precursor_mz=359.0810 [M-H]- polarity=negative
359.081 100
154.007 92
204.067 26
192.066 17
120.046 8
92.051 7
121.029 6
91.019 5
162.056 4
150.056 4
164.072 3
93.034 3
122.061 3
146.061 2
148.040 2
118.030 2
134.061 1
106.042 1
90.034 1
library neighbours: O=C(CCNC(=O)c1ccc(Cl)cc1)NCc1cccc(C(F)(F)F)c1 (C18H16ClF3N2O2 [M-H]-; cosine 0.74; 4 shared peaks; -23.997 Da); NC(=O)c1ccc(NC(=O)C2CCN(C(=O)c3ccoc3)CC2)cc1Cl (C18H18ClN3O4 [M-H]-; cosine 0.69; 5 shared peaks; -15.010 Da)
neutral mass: 360.0877
candidate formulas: C18H17ClN2O4 (+1.6 ppm), C17H17N2O5P (+2.1 ppm), C22H11F3N2 (+2.3 ppm), C12H9F5N8 (+3.5 ppm), C12H23F2N2O2PS2 (-6.6 ppm); 122 CHNOPSFCl formulas within 10 ppm
formula: C18H17ClN2O4
fragments: 204.067 C11H10NO3-, 192.066 C10H10NO3-, 154.007 C7H5ClNO-
groups: amide; benzene ring; aryl chloride
smiles: O=C(CCNC(=O)c1ccc(Cl)cc1)NCc1ccc2c(c1)OCO2
instrument: Bruker timsTOF Pro 2
collision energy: 20/40/60 eV combined
ccs: 182.9
